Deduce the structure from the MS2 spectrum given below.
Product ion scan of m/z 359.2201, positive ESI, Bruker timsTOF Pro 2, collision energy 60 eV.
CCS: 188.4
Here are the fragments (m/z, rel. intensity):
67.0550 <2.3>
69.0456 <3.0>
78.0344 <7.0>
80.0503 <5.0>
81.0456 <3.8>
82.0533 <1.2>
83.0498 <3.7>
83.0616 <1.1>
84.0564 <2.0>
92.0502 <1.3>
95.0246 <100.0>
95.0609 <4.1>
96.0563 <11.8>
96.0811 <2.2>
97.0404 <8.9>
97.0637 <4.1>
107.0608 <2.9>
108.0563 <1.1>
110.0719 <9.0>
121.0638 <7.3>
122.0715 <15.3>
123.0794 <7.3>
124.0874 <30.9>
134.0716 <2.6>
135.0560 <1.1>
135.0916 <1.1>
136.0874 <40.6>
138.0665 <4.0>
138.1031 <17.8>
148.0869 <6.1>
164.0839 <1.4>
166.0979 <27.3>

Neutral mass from [M+H]+: 359.2201 - 1.0073 = 358.2128 Da.
Formula: C18H26N6O2, +3.1 ppm, RDBE 9 (one of 40 candidates at 10 ppm).
Fragment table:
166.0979 C8H12N3O+, loss of C10H15N3O
138.1031 C7H12N3+, loss of C11H15N3O2
136.0874 C7H10N3+, loss of C11H17N3O2
124.0874 C6H10N3+, loss of C12H17N3O2
122.0715 C6H8N3+, loss of C12H19N3O2
96.0563 C4H6N3+, loss of C14H21N3O2
95.0246 C4H3N2O+, loss of C14H24N4O
Rough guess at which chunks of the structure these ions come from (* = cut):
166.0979 *CC1OCCC1c1nc(C)n[nH]1
124.0874 *CCC(*)c1nc(C)n[nH]1
122.0715 *CCC(*)c1nc(C)n[nH]1
96.0563 *C(*)c1nc(C)n[nH]1
Match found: C18H26N6O2 / Cc1n[nH]c(C2CCOC2CN(C)C(=O)c2ccnn2CC2CCC2)n1
